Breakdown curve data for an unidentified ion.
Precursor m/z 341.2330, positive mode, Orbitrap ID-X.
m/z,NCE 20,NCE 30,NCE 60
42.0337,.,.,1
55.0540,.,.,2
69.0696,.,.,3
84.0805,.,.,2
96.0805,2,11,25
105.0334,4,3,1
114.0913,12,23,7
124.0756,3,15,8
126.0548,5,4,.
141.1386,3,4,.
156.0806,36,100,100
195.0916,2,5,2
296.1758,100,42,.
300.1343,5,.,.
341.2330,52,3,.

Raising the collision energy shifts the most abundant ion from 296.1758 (C18H22N3O+) to 156.0806 (C11H10N+).
Adduct: [M+H]+
Fragments: 296.1758 C18H22N3O+, 156.0806 C11H10N+, 124.0756 C7H10NO+, 114.0913 C6H12NO+, 96.0805 C6H10N+
Formula: C20H28N4O
Smiles: CN(C)C1CCCN(CC(=O)NCCc2cccc3cccnc23)C1
